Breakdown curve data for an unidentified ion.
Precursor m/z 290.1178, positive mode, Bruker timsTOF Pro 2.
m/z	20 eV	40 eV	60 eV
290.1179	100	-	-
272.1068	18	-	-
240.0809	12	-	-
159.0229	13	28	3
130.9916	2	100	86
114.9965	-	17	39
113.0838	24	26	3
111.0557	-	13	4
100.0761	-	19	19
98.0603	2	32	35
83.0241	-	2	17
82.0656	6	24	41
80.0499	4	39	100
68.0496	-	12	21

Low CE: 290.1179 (C11H20N3O4S+) most intense. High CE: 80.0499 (C5H6N+) most intense.
Adduct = [M+H]+
Fragments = 272.1068 C11H18N3O3S+, 240.0809 C10H14N3O2S+, 159.0229 C5H7N2O2S+, 130.9916 C3H3N2O2S+, 114.9965 C3H3N2OS+, 113.0838 C6H11NO+, 100.0761 C5H10NO+, 98.0603 C5H8NO+
Formula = C11H19N3O4S
Smiles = CCn1nccc1S(=O)(=O)N1CC(OC)CC1CO
Name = [(2S,4S)-1-[(1-ethyl-1H-pyrazol-5-yl)sulfonyl]-4-methoxypyrrolidin-2-yl]methanol
